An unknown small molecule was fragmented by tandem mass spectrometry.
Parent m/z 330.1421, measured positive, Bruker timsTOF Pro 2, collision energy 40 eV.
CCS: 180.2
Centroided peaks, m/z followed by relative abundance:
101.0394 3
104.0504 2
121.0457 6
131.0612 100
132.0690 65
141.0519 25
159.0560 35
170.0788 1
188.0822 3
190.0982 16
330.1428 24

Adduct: [M+H]+
Monoisotopic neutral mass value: 329.1340
Annotated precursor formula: C18H18F2N3O+
What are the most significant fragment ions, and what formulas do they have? 190.0982 C10H12N3O+; 159.0560 C9H7N2O+; 141.0519 C8H7F2+
m/z 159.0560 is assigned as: C9H7N2O+
Which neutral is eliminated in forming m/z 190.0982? C8H6F2
What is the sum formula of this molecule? C18H17F2N3O
Hydrogen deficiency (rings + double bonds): 11
Present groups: amide; benzene ring; pyridine; aryl fluoride
Suggested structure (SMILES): CC(c1c(F)cccc1F)N(C)C(=O)Cc1c[nH]c2ncccc12
